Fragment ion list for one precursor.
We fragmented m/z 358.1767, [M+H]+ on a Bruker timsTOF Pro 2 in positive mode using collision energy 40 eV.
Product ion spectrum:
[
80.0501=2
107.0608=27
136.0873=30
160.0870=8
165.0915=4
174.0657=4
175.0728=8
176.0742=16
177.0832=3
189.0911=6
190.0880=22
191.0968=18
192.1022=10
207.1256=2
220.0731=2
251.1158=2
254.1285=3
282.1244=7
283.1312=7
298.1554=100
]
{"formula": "C19H23N3O4", "smiles": "COc1cc2c(cc1OC)C(CC(=O)O)N(Cc1nccnc1C)CC2"}
